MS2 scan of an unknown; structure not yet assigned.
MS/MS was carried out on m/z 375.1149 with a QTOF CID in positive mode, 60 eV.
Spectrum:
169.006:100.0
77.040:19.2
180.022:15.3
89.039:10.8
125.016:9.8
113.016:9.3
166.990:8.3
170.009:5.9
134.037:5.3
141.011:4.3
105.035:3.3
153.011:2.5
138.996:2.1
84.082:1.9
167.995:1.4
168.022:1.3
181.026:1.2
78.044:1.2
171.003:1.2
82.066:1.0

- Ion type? [M+H]+
- What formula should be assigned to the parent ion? C16H24ClN2O4S+
- Neutral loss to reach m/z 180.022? C7H17NO3S
- Identify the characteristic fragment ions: 125.016 = chlorobenzyl, 105.035 = benzoyl, 77.040 = phenyl
- Which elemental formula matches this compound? C16H23ClN2O4S
- Top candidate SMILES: CCCS(=O)(=O)NC1CCN(Cc2c(Cl)cccc2C(=O)O)CC1
